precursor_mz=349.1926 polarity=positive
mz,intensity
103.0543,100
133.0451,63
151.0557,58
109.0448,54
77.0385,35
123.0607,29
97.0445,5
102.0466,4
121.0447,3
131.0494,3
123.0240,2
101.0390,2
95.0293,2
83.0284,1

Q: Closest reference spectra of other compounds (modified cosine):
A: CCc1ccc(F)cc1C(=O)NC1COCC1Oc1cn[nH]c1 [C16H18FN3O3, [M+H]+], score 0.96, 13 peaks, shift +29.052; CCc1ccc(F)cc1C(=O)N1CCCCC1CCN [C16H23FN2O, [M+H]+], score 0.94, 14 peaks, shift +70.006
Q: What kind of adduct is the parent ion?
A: [M+H]+
Q: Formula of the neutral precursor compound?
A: C19H25FN2O3
Q: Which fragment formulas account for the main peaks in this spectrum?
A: 151.0557 C9H8FO+, 133.0451 C9H6F+, 103.0543 C8H7+
Q: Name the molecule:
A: (2R,5S)-5-[1-(2-ethyl-5-fluorobenzoyl)piperidin-4-yl]oxolane-2-carboxamide
Q: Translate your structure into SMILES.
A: CCc1ccc(F)cc1C(=O)N1CCC(C2CCC(C(N)=O)O2)CC1
Q: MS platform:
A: Bruker timsTOF Pro 2
Q: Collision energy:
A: 60 eV
Q: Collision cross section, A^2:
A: 177.0
